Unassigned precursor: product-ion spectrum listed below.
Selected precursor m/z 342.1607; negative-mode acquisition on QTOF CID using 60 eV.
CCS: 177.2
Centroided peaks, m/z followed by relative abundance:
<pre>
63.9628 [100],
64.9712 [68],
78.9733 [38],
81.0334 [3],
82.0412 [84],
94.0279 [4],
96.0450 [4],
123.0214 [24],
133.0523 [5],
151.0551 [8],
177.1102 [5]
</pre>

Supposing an [M-H]- ion, M works out to 342.1607 + 1.0073 = 343.1680 Da.
We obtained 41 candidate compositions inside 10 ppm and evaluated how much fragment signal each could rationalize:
C14H25N5O3S +0.5 ppm, 98%
C11H26FN5O4S -2.8 ppm, 97%
C12H30N3O4PS -4.3 ppm, 85%
C13H29NO7S +4.4 ppm, 86%
C14H30FNO3S2 +8.3 ppm, 84%
Candidate C14H25N5O3S preferred (+0.5 ppm, RDBE 5); candidates such as C11H26FN5O4S achieve the same coverage only with more heteroatom kinds.
With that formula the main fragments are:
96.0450 C5H6NO-, loss of C9H18N4O2S
94.0279 C5H4NO-, loss of C9H20N4O2S
82.0412 C3H4N3-, loss of C11H20N2O3S
81.0334 C5H5O-, loss of C9H19N5O2S
78.9733 HNO2S-, loss of C14H23N4O
64.9712 HO2S-, loss of C14H23N5O
63.9628 O2S-, loss of C14H24N5O
Product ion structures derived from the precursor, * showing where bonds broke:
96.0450 *C1CCCN(*)C1=O
94.0279 *C1CCCN(*)C1=O
78.9733 *NS(*)(=O)=O
Assigned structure CCN(CC)S(=O)(=O)NC1CCCN(c2ccnn2CC)C1=O; molecular formula C14H25N5O3S.
